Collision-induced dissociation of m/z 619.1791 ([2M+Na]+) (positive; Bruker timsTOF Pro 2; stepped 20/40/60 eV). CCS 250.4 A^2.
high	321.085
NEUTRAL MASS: 298.0954
FORMULA: C16H14N2O4
FRAGMENTS: 321.085 C16H14N2NaO4+
